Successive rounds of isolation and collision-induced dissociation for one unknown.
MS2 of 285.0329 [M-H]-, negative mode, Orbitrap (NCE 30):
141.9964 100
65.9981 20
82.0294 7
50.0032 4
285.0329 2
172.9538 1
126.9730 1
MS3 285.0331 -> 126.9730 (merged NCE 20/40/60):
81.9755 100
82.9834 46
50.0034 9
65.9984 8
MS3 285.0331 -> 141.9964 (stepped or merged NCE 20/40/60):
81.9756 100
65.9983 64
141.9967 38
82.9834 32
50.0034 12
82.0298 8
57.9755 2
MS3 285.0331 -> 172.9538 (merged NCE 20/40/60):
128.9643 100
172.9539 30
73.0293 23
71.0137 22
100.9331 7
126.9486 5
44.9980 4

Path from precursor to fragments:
C14H9N2O3S- -(C10H8NO)-> C4HNO2S-
C14H9N2O3S- -(C9H5NO)-> C5H4NO2S-
Anyone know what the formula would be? C14H10N2O3S. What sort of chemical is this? Organoheterocyclic compounds > Indoles and derivatives > Indolecarboxylic acids and derivatives. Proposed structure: COC(=O)c1csc(C(=O)c2c[nH]c3ccccc23)n1.
